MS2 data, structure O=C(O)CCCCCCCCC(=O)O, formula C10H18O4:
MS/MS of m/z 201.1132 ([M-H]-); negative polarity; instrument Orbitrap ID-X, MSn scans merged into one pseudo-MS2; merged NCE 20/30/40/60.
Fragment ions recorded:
strong (>30%): 139.1126 [C9H15O-] 201.1124 [C10H17O4-]
medium (5-30%): 183.1022 [C10H15O3-]
